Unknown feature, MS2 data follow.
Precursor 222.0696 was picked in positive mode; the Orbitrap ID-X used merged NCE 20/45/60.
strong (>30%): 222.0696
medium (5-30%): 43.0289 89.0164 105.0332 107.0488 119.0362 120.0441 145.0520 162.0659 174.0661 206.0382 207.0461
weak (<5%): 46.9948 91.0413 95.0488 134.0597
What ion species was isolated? [M+H]+. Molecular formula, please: C10H11N3OS. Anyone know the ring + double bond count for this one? 7. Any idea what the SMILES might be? COc1ccccc1-c1nc(SC)n[nH]1.
